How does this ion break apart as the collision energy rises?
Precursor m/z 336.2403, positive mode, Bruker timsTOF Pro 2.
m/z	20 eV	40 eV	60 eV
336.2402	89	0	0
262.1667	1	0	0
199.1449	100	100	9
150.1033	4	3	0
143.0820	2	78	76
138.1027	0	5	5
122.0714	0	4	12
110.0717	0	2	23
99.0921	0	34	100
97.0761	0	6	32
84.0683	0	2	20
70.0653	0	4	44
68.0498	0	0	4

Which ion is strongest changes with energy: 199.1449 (C10H19N2O2+) at the low end, 99.0921 (C5H11N2+) at the high end.
1. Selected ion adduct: [M+H]+
2. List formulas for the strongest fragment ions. 199.1449 C10H19N2O2+; 143.0820 C6H11N2O2+; 122.0714 C6H8N3+; 110.0717 C5H8N3+; 99.0921 C5H11N2+; 97.0761 C5H9N2+; 84.0683 C4H8N2+; 70.0653 C4H8N+
3. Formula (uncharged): C17H29N5O2
4. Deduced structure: CC(C)COC(=O)N1CCN(Cc2nnc(C3CCC3)n2C)CC1
